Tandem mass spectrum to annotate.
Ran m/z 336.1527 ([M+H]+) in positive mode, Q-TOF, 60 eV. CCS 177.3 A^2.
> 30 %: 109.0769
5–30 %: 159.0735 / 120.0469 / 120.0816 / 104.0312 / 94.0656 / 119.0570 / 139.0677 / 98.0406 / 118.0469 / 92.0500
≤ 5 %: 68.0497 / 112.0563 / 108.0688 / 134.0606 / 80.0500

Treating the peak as [M+H]+ leaves a neutral of 336.1527 - 1.0073 = 335.1454 Da.
Formula: C17H19F2N3O2, +2.7 ppm, RDBE 9 (one of 45 candidates at 10 ppm).
Interpretation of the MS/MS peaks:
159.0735 C7H9F2N2+, loss of C10H11NO2
134.0606 C8H8NO+, loss of C9H12F2N2O
94.0656 C6H8N+, loss of C11H12F2N2O2
92.0500 C6H6N+, loss of C11H14F2N2O2
68.0497 C4H6N+, loss of C13H14F2N2O2
The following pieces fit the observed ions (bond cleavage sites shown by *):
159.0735 *Cc1c(C)nn(C(F)F)c1C
134.0606 *C1COc2ccccc2N1*
Identified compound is 2-[1-(difluoromethyl)-3,5-dimethyl-1H-pyrazol-4-yl]-1-(3-methyl-3,4-dihydro-2H-1,4-benzoxazin-4-yl)ethan-1-one; C17H19F2N3O2; FC(F)n1nc(C)c(CC(=O)N2c3ccccc3OCC2C)c1C
